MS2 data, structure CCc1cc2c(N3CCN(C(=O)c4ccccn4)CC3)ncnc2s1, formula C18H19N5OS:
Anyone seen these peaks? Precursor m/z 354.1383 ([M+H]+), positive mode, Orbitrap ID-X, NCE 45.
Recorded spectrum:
# +++, 30-100%
206.075 [C10H12N3S+] 96.044 [C5H6NO+] 149.071 [C8H9N2O+] 124.039
# ++, 5-30%
175.087 [C10H11N2O+] 145.076 [C9H9N2+] 105.045 [C6H5N2+] 191.051 [C9H9N3S+] 232.090 [C12H14N3S+] 78.034 [C5H4N+]
# +, 0-5%
106.029 [C6H4NO+] 354.138 [C18H20N5OS+]
